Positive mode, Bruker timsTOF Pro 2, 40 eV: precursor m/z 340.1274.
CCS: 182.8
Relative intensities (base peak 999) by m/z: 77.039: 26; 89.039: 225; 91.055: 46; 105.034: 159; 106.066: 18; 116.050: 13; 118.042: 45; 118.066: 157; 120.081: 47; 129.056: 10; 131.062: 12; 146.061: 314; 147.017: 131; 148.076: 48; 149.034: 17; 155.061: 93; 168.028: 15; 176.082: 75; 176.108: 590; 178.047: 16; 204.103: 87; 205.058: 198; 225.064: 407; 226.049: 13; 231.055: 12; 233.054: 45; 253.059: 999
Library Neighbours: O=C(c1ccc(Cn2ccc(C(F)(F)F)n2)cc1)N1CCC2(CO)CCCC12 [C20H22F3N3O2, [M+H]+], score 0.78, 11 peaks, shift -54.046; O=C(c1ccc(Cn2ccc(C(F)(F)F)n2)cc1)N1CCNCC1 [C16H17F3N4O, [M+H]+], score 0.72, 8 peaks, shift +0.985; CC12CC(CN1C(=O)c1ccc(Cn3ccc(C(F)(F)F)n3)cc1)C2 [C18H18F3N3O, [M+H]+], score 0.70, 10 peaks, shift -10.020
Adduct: [M+H]+
Neutral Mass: 339.1195
Candidate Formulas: C13H26ClN3OS2 (-1.4 ppm), C16H16F3N3O2 (+2.0 ppm), C21H19ClFN (+3.3 ppm); 64 CHNOPSFCl formulas within 10 ppm
Formula: C16H16F3N3O2
Fragments: 253.059 C12H8F3N2O+; 225.064 C11H8F3N2+; 147.017 C5H2F3N2+; 105.034 C7H5O+; 89.039 C7H5+
Smiles: c1cc(Cn2ccc(C(F)(F)F)n2)ccc1C(=O)N1CC(CO)C1
